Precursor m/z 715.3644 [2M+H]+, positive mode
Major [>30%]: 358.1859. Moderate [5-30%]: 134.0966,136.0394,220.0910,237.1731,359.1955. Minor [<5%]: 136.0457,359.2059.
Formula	C18H23N5O3
Fragments	358.1859 C18H24N5O3+; 136.0394 C7H6NO2+
Rdbe	10
Smiles	COCc1n[nH]c(C2CN(C(=O)c3cccnc3OC)CC2C2CC2)n1
Instrument	Bruker timsTOF Pro 2
Collision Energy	20/40/60 eV combined
Ccs	275.3
